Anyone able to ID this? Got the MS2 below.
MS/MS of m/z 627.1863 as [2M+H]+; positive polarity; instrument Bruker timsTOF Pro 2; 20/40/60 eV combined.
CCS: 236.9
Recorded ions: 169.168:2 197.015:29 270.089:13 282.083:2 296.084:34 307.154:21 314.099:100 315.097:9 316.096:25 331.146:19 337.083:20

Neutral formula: C15H17ClFNO3
Annotation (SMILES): CC(C)(CNC(=O)C1CC1c1c(F)cccc1Cl)C(=O)O
Library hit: 3-{[2-(2-chloro-6-fluorophenyl)cyclopropyl]formamido}-2,2-dimethylpropanoic acid
